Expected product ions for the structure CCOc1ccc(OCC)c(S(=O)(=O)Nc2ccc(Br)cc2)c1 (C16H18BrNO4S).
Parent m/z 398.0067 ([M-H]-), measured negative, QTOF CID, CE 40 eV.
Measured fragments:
mass=342.933;height=89 | mass=341.931;height=122 | mass=339.927;height=348 | mass=275.967;height=999 | mass=274.960;height=35 |
mass=247.972;height=85 | mass=196.040;height=39 | mass=196.036;height=37 | mass=168.952;height=63 | mass=123.011;height=78 |
mass=123.008;height=125 | mass=78.920;height=73
